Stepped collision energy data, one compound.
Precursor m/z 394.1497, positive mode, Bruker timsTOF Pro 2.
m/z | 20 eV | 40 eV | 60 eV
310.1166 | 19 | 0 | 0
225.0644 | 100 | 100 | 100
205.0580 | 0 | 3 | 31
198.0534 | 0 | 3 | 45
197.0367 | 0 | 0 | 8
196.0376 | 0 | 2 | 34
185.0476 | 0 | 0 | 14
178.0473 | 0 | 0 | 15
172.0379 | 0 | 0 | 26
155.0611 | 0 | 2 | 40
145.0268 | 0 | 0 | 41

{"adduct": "[M+H]+", "fragments": "310.1166 C15H15F3N3O+; 225.0644 C11H8F3N2+; 196.0376 C10H5F3N+; 145.0268 C7H4F3+", "formula": "C18H18F3N5O2", "smiles": "Cc1noc(C2COCCN2Cc2cnn(-c3ccc(C(F)(F)F)cc3)c2)n1"}
